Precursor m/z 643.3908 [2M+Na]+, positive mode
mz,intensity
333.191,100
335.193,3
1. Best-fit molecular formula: C15H26N4O3
2. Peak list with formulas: 333.191 C15H26N4NaO3+
3. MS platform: Bruker timsTOF Pro 2
4. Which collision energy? 40 eV
5. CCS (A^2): 273.0
